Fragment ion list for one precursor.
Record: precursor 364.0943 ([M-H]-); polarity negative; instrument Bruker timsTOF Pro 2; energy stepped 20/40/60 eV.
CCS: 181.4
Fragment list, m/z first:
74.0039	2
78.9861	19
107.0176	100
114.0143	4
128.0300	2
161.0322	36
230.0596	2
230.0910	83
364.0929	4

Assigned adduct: [M-H]-. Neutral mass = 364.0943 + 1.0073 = 365.1016 Da.
Elemental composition C14H18F3N3O3S (-1.4 ppm, RDBE 6), picked from 116 formulas within 10 ppm.
Proposed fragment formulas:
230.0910 C10H11F3N3-, loss of C4H6O3S
161.0322 C6H4F3N2-, loss of C8H13NO3S
107.0176 C3H7O2S-, loss of C11H10F3N3O
78.9861 CH3O2S-, loss of C13H14F3N3O
Which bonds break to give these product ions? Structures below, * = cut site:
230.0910 *N1CCN(c2ccc(C(F)(F)F)cn2)CC1
161.0322 *N(*)c1ccc(C(F)(F)F)cn1
107.0176 *C(C)S(C)(=O)=O
78.9861 *S(C)(=O)=O
Our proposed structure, FC(F)(F)c1ccc(N2CCN(C(=O)C(C)S(C)(=O)=O)CC2)nc1, matches the formula C14H18F3N3O3S.
